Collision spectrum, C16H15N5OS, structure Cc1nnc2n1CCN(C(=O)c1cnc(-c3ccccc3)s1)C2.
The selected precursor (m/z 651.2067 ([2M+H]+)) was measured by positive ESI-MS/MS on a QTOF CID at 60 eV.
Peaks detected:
m/z:137.0817 relInt:23 | m/z:160.0224 relInt:160 | m/z:188.0169 relInt:676 | m/z:223.0654 relInt:66 | m/z:326.1086 relInt:1000
